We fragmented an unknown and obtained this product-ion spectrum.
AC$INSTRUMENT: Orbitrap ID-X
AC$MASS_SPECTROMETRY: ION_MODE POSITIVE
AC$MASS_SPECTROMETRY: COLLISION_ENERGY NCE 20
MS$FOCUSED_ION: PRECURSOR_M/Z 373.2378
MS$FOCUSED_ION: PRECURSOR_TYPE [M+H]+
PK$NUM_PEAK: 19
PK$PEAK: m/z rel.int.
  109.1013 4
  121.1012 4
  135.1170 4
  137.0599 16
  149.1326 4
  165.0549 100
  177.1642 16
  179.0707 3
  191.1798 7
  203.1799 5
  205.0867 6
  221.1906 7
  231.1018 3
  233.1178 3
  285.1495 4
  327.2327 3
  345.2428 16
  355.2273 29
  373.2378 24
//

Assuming [M+H]+, what neutral mass results? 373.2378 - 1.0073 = 372.2305 Da.
There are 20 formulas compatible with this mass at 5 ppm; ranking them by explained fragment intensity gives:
C23H32O4 +1.2 ppm, 100%
C18H33ClN4O2 +3.5 ppm, 100%
C17H33N4O3P +4.0 ppm, 94%
C21H34F2OS +1.8 ppm, 92%
C18H35F3O2S -1.2 ppm, 69%
Parsimony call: C23H32O4 (+1.2 ppm, RDBE 8) beats C18H33ClN4O2, which covers the fragments equally but needs more heteroatom kinds.
Here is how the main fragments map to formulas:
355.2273 C23H31O3+, loss of water (H2O)
345.2428 C22H33O3+, loss of carbon monoxide (CO)
221.1906 C15H25O+, loss of C8H8O3
191.1798 C14H23+, loss of C9H10O4
177.1642 C13H21+, loss of C10H12O4
165.0549 C9H9O3+, loss of C14H24O
137.0599 C8H9O2+, loss of C15H24O2
Q: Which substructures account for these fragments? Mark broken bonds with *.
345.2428 *c1c(C)cc(O)c(CC=C(C)CCC2(C)C(C)CCC(=O)C2C)c1O
221.1906 *CC=C(C)CCC1(C)C(C)CCC(=O)C1C
165.0549 *Cc1c(O)cc(C)c(C=O)c1O
137.0599 *Cc1c(O)cc(C)c(*)c1O
Everything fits LL-Z1272.Episilon, C23H32O4, SMILES CC(=CCc1c(O)cc(C)c(C=O)c1O)CCC1(C)C(C)CCC(=O)C1C.
